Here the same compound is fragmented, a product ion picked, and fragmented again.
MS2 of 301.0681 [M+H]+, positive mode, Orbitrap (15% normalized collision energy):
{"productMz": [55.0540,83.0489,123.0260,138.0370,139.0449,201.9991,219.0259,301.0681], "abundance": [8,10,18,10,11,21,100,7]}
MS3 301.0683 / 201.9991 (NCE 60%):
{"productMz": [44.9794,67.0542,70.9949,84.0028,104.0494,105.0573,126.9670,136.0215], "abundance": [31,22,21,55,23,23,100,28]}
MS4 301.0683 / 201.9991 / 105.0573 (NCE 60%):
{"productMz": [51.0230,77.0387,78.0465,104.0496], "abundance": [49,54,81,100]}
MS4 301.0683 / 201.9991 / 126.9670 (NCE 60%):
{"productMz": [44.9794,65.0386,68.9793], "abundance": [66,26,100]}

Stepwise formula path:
C12H17N2O3S2+, minus C5H9NO gives C7H8NO2S2+
1. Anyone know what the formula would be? C12H16N2O3S2
2. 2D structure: O=C(CC1CC1)NS(=O)(=O)N1CCc2sccc2C1
